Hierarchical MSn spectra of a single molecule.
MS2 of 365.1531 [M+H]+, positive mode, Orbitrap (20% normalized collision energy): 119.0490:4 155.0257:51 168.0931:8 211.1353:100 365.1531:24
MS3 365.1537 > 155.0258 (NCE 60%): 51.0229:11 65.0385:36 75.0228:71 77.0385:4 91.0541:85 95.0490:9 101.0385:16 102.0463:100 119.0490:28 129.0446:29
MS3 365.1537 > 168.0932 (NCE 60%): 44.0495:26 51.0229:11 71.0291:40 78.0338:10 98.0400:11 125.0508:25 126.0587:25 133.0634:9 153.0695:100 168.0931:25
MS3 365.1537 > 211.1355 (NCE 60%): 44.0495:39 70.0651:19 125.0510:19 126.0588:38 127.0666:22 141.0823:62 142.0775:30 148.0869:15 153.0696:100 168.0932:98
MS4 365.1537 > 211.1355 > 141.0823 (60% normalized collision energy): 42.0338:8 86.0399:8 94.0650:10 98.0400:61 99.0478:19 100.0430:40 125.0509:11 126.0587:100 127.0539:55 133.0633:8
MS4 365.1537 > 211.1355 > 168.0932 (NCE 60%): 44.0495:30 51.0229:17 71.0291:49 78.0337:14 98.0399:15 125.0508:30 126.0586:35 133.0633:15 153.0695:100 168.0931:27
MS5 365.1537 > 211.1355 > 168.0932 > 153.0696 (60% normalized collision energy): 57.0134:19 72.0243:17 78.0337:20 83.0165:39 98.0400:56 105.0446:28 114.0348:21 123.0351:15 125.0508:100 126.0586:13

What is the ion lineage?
C18H23ClFN4O+ -(C10H15FN4)-> C8H8ClO+
C18H23ClFN4O+ -(C10H12ClNO)-> C8H11FN3+
C18H23ClFN4O+ -(C8H7ClO)-> C10H16FN4+ -(C2H5N)-> C8H11FN3+ -(CH3)-> C7H8FN3+
Q: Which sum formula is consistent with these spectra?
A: C18H22ClFN4O
Q: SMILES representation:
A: CCc1ncnc(N2CCN(C(CO)c3ccc(Cl)cc3)CC2)c1F
